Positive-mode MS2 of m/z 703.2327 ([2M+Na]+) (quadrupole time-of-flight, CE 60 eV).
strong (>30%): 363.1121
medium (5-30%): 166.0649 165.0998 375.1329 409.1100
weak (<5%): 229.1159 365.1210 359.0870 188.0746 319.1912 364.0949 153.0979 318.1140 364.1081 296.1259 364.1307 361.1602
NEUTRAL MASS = 340.1223
FORMULA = C19H17FN2O3
FRAGMENTS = 166.0649 C12H8N+
SMILES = N#Cc1ccc(Oc2cccc(C(=O)N3CC(F)CC3CO)c2)cc1
